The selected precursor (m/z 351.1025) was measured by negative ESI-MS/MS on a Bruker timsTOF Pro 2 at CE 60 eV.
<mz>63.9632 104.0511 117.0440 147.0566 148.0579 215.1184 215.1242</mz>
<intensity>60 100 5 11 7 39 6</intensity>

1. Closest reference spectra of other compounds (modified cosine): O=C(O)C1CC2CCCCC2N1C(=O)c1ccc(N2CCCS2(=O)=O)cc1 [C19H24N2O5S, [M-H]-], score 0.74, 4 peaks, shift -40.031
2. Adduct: [M-H]-
3. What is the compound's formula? C16H20N2O5S
4. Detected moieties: carboxylic acid; amide; aniline nitrogen; sulfonamide; benzene ring; pyrrolidine
5. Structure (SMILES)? CC1(C(=O)O)CCN(C(=O)c2ccc(N3CCCS3(=O)=O)cc2)C1
